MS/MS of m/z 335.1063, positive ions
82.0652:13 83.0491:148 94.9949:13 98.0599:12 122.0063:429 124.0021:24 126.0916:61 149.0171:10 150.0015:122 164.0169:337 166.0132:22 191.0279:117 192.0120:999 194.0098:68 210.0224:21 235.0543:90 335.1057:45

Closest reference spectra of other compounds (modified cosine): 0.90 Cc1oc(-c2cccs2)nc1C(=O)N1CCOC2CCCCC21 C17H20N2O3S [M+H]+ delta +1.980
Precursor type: [M+H]+
Candidate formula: C16H18N2O4S
What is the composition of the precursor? C16H19N2O4S+
Annotate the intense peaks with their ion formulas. 192.0120 C9H6NO2S+; 164.0169 C8H6NOS+; 122.0063 C6H4NS+
SMILES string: Cc1oc(-c2cccs2)nc1C(=O)N1CCOCC12CCOC2
Instrument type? Bruker timsTOF Pro 2
Collision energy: 40 eV
Collision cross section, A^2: 175.7
